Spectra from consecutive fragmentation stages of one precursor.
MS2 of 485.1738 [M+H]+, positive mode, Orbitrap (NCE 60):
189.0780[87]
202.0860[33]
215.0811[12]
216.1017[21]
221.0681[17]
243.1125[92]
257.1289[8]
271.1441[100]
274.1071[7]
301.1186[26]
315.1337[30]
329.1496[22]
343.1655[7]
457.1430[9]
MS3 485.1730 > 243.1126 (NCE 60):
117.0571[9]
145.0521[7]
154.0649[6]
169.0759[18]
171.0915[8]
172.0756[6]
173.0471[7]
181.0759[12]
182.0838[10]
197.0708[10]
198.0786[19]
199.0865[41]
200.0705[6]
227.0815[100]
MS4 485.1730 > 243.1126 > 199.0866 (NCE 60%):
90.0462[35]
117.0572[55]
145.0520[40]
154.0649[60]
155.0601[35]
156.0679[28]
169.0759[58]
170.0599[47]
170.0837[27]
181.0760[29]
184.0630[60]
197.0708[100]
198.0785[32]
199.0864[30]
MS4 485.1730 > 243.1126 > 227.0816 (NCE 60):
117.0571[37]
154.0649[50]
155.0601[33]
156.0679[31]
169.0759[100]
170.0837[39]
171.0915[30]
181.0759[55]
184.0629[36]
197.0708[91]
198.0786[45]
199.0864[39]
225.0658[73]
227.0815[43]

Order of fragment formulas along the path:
C25H29N2O6S+ -(C11H14O4S)-> C14H15N2O2+ -(C2H4O)-> C12H11N2O+
C25H29N2O6S+ -(C11H14O4S)-> C14H15N2O2+ -(CH4)-> C13H11N2O2+
Formula: C25H28N2O6S
Smiles: CCOC(=O)C1CCCN(c2c(S(=O)(=O)c3ccccc3)cnc3cc(OC)c(OC)cc23)C1
